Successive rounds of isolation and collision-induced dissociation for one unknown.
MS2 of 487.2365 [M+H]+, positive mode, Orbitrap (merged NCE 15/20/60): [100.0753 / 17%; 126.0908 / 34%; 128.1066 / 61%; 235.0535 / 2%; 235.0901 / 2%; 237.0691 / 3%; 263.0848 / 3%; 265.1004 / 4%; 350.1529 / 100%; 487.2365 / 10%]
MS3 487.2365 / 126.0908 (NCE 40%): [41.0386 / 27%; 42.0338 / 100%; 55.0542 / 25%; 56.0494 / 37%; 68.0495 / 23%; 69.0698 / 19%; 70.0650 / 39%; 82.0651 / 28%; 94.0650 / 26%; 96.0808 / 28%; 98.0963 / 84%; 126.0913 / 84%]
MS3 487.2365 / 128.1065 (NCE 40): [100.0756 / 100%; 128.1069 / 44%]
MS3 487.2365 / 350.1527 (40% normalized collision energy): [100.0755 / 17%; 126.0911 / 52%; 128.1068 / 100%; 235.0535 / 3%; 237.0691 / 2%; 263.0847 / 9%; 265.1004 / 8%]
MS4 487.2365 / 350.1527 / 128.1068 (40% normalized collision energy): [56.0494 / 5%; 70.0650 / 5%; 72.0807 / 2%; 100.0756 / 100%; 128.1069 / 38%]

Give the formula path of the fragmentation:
C25H35N4O4S+, minus C18H23N3O3S gives C7H12NO+
C25H35N4O4S+, minus C18H21N3O3S gives C7H14NO+
C25H35N4O4S+, minus C8H11NO gives C17H24N3O3S+, minus C10H10N2O2S gives C7H14NO+
- So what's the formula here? C25H34N4O4S
- Top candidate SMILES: C(CN1CCOCC1)Cn1c2c(c(SCC(=O)Nc3cc(C)ccc3OC)nc1=O)CCCC2
